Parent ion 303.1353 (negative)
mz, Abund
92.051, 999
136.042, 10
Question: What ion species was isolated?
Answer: [M-H]-
Question: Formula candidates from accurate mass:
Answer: C8H22ClFN6O3 (-0.1 ppm), C16H20N2O4 (+0.9 ppm), C11H23F3N2O2S (-2.2 ppm), C10H21N6O3P (+4.3 ppm); 29 CHNOPSFCl formulas within 10 ppm
Question: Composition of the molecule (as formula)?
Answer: C16H20N2O4
Question: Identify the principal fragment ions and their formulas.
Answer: 92.051 C6H6N-
Question: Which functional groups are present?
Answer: carboxylic acid; amide; benzene ring
Question: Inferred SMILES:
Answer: CC(NC(=O)C1CCCC1)C(=O)Nc1ccc(C(=O)O)cc1
Question: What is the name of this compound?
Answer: 4-[2-(cyclopentylformamido)propanamido]benzoic acid
Question: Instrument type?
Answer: Bruker timsTOF Pro 2
Question: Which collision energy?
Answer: 60 eV
Question: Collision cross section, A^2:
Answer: 179.8
